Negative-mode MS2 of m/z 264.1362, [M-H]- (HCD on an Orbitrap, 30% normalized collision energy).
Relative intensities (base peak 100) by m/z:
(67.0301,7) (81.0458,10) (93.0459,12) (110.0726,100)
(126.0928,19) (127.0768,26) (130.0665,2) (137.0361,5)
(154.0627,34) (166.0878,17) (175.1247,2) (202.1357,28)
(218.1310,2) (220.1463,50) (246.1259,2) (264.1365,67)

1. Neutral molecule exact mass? 265.1426
2. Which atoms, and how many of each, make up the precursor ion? C13H18N3O3-
3. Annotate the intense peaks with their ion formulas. 220.1463 C12H18N3O-, 202.1357 C12H16N3-, 154.0627 C6H8N3O2-, 126.0928 C7H12NO-, 110.0726 C5H8N3-
4. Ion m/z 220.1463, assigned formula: C12H18N3O-
5. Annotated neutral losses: CO2 (carbon dioxide) to 220.1463
6. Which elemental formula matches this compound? C13H19N3O3
7. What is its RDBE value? 6
8. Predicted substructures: carboxylic acid, amide, imidazole
9. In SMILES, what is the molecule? CC1(C)CC(C(=O)NC(Cc2cnc[nH]2)C(=O)O)C1
